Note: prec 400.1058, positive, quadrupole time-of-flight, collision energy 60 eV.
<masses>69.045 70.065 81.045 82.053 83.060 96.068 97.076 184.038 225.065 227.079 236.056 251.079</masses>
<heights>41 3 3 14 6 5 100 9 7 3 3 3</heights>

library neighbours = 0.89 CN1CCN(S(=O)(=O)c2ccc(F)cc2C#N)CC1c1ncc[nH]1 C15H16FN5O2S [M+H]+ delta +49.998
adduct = [M+H]+
neutral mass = 399.0977
candidate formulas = C19H18N3O5P (+0.3 ppm), C16H16F3N5O2S (+2.1 ppm), C14H23Cl2N3O6 (+5.3 ppm); 174 CHNOPSFCl formulas within 10 ppm
formula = C16H16F3N5O2S
rdbe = 10
smiles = CN1CCN(S(=O)(=O)c2ccc(C(F)(F)F)cc2C#N)CC1c1ncc[nH]1
